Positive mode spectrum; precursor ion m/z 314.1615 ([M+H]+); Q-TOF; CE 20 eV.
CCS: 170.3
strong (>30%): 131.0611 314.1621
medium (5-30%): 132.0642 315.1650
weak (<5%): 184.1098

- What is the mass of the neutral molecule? 313.1539
- Write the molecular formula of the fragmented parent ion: C16H20N5O2+
- Peak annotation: 131.0611 C8H7N2+
- Propose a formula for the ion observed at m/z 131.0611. C8H7N2+
- What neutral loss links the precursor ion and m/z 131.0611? C8H13N3O2
- Which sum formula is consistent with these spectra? C16H19N5O2
- how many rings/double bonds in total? 10
- Functional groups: secondary amine; benzene ring; pyrazole
- SMILES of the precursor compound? c1n[nH]c2c(CNCC3CCC(c4nc(C)no4)O3)cccc12
